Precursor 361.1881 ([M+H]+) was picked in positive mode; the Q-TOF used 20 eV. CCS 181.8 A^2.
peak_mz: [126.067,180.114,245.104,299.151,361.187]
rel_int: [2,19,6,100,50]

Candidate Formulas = C18H24N4O4 (+3.0 ppm), C15H28ClF3N2O2 (+4.7 ppm), C20H31Cl2F (+5.9 ppm), C17H27F2N2O2P (+8.3 ppm); 57 CHNOPSFCl formulas within 10 ppm
Formula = C18H24N4O4
Fragments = 299.151 C16H19N4O2+, 245.104 C12H13N4O2+, 180.114 C9H14N3O+
Smiles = CC1NC(C(=O)N2CCC(OCCO)CC2)=NN(c2ccccc2)C1=O
